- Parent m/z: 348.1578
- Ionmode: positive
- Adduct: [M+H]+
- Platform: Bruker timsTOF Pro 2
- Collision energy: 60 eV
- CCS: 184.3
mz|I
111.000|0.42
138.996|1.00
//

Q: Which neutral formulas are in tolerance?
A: C17H22ClN5O (-2.2 ppm), C14H22FN3O6 (+3.6 ppm), C22H21NO3 (-4.7 ppm), C11H26FN3O6S (-6.1 ppm), C13H17F4N7 (+6.8 ppm); 58 CHNOPSFCl formulas within 10 ppm
Q: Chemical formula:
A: C17H22ClN5O
Q: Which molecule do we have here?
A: 1-(4-chlorobenzoyl)-4-[(4-ethyl-5-methyl-4H-1,2,4-triazol-3-yl)methyl]piperazine
Q: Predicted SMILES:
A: CCn1c(C)nnc1CN1CCN(C(=O)c2ccc(Cl)cc2)CC1
